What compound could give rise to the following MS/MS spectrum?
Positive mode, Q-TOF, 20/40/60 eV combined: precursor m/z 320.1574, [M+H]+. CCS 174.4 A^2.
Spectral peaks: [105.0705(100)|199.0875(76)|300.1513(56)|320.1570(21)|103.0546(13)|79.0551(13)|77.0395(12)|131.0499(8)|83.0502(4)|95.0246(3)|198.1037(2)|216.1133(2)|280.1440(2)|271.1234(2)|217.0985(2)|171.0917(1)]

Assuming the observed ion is [M+H]+, M is 320.1574 - 1.0073 = 319.1501 Da.
Of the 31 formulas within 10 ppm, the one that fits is C17H19F2N3O (+1.6 ppm, RDBE 9).
Fragment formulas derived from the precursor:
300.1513 C17H19FN3O+, loss of hydrogen fluoride (FH)
199.0875 C12H11N2O+, loss of C5H9F2N
103.0546 C8H7+, loss of C9H13F2N3O
83.0502 C5H7O+, loss of C12H13F2N3
Best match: O=C(NCC1(C(F)F)CC1)c1ccn(CCc2ccccc2)n1 [C17H19F2N3O]
